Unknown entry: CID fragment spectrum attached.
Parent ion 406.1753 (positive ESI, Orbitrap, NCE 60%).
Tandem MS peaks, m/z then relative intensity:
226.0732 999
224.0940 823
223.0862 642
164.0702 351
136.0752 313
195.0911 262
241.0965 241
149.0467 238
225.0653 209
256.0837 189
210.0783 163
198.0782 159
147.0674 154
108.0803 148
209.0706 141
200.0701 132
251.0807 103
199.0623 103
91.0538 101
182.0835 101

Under [M+H]+, neutral M equals 406.1753 - 1.0073 = 405.1680 Da.
5 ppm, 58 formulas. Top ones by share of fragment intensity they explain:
C18H24ClN7O2 +0.1 ppm, 98%
C17H24N7O3P +0.5 ppm, 100%
C16H20FN9O3 +1.8 ppm, 100%
C23H23N3O4 -2.1 ppm, 100%
Fragment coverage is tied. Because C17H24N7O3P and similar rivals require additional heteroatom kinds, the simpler C23H23N3O4 is chosen (-2.1 ppm; RDBE 14).
Product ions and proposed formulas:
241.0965 C14H13N2O2+, loss of C9H11NO2
226.0732 C13H10N2O2+, loss of C10H14NO2
225.0653 C13H9N2O2+, loss of C10H15NO2
224.0940 C14H12N2O+, loss of C9H12NO3
223.0862 C14H11N2O+, loss of C9H13NO3
195.0911 C13H11N2+, loss of C10H13NO4
164.0702 C9H10NO2+, loss of C14H14N2O2
149.0467 C8H7NO2+, loss of C15H17N2O2
136.0752 C8H10NO+, loss of C15H14N2O3
Assigned: N,N'-bis(2-methoxy-5-methylphenyl)pyridine-2,5-dicarboxamide / C23H23N3O4 / COc1ccc(C)cc1NC(=O)c1ccc(C(=O)Nc2cc(C)ccc2OC)nc1
